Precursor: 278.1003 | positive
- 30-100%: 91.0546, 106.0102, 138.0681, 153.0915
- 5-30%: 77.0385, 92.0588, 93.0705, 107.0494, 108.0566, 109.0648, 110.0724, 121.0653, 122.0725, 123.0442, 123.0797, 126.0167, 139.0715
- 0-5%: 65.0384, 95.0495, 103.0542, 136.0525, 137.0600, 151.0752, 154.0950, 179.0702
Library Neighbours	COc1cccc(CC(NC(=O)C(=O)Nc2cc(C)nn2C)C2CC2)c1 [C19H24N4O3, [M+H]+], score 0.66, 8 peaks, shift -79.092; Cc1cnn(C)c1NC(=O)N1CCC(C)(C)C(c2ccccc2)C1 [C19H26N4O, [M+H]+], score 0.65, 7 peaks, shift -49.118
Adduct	[M+H]+
Neutral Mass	277.0926
Formula	C12H14F3NO3
Fragments	153.0915 C9H13O2+; 122.0725 C8H10O+; 106.0102 C3H2F2NO+; 91.0546 C7H7+; 77.0385 C6H5+
Smiles	COc1cc(C(=O)NCC(F)(F)F)cc(OC)c1C
Instrument	Bruker timsTOF Pro 2
Collision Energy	40 eV
Ccs	159.2
